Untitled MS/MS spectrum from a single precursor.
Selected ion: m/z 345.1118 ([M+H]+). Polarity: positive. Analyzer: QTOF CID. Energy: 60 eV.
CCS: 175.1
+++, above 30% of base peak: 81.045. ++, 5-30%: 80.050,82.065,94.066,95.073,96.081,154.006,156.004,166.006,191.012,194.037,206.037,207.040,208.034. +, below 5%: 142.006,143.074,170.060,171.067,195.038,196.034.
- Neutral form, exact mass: 344.1040
- Annotated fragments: 206.037 C11H9ClNO+; 96.081 C6H10N+; 94.066 C6H8N+; 82.065 C5H8N+; 81.045 C4H5N2+
- Neutral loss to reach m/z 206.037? C6H9N3O
- So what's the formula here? C17H17ClN4O2
- Calculate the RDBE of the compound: 11
- Please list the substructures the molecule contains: amide; benzene ring; piperidine; pyrazole; aryl chloride
- Candidate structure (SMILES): O=C(Cn1cccn1)N1CCC(c2nc3cc(Cl)ccc3o2)CC1
